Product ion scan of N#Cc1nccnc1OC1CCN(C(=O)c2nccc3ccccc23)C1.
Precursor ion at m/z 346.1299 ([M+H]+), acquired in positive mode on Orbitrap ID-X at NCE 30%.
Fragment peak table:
128.0498 3 C9H6N+
146.0598 100
174.0549 55
225.1022 51 C14H13N2O+
346.1295 41 C19H16N5O2+
